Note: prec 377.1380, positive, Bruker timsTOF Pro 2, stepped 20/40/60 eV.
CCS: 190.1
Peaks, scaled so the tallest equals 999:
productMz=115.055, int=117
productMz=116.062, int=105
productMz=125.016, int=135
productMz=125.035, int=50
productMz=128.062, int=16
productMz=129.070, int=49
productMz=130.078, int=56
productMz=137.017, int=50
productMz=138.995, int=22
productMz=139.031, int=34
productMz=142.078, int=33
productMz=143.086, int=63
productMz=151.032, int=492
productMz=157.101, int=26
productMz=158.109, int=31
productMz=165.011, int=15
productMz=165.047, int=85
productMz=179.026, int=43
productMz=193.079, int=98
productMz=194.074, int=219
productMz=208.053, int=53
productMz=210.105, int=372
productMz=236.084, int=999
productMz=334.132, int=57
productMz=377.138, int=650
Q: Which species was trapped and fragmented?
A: [M+H]+
Q: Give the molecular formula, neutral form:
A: C18H21ClN4O3
Q: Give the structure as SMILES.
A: c1(CNC(=O)N2CCC(C)(c3ccc(Cl)cc3)CC2)cc(C(N)=O)no1
Q: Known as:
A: N-[(3-carbamoyl-1,2-oxazol-5-yl)methyl]-4-(4-chlorophenyl)-4-methylpiperidine-1-carboxamide
